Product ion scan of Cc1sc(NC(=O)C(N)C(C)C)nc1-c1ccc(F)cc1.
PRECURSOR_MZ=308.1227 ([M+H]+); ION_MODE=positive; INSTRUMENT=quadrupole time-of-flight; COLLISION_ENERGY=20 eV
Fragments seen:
# HIGH [above 30% of base peak]
209.0548, 308.1234
# MID [5-30%]
235.0338, 72.0808, 211.0510
Collision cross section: 174.7
